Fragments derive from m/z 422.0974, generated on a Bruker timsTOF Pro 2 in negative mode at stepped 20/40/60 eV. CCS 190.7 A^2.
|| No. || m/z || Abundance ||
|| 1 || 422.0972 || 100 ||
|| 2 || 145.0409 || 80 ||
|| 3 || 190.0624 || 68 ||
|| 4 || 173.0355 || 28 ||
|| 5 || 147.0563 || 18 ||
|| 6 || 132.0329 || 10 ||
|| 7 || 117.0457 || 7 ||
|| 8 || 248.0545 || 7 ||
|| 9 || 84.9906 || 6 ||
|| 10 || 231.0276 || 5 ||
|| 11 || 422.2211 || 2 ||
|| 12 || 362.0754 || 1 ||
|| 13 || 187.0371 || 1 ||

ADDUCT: [M-H]-
NEUTRAL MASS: 423.1042
FORMULA: C19H16F3N3O5
RDBE: 12
GROUPS: carboxylic acid; amide; benzene ring; imidazole; trifluoromethyl
SMILES: O=C(O)CC(NC(=O)Cn1c(=O)[nH]c2ccccc21)c1ccc(OC(F)(F)F)cc1
